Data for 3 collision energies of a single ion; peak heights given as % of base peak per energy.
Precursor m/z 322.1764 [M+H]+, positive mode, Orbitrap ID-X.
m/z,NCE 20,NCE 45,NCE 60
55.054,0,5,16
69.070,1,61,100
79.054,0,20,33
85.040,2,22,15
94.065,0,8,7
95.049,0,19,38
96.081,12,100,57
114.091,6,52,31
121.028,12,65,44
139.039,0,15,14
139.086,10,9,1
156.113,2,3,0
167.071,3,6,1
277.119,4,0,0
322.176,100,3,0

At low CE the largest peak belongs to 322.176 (C16H24N3O4+); by high CE, 69.070 (C5H9+) is largest.
Fragments	139.086 C7H11N2O+, 139.039 C7H7O3+, 121.028 C7H5O2+, 96.081 C6H10N+, 95.049 C6H7O+, 79.054 C6H7+, 69.070 C5H9+, 55.054 C4H7+
Formula	C16H23N3O4
Smiles	CCOC(=O)c1ccc(OC(=O)CCCCCN=C(N)N)cc1
Name	gabexate
